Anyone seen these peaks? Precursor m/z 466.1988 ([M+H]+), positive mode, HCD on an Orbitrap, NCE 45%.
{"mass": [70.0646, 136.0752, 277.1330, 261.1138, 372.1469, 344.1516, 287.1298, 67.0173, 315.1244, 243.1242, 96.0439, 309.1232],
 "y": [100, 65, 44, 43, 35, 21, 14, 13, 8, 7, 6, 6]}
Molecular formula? C26H23N7O2. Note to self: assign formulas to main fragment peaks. 261.1138 C16H13N4+, 136.0752 C8H10NO+, 70.0646 C4H8N+. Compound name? Acalabrutinib. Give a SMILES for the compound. CC#CC(=O)N1CCCC1c1nc(-c2ccc(C(=O)Nc3ccccn3)cc2)c2c(N)nccn12.
